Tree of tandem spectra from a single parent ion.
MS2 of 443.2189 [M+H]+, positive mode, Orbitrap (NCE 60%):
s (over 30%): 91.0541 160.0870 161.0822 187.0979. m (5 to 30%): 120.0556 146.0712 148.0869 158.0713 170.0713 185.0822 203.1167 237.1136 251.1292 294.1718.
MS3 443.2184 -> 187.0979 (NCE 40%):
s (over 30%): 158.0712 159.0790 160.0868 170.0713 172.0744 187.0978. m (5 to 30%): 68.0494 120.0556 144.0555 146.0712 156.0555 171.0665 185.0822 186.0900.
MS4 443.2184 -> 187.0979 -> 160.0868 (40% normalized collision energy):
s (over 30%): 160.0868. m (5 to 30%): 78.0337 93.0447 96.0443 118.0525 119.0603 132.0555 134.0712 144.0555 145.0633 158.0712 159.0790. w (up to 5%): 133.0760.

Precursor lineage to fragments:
C25H27N6O2+ -(C15H16N2O2)-> C10H11N4+ -(CHN)-> C9H10N3+
1. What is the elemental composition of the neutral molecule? C25H26N6O2
2. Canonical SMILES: COc1ccc(NC(=O)N2CCC3(C2)Nc2cccnc2N=C3NCc2ccccc2)cc1
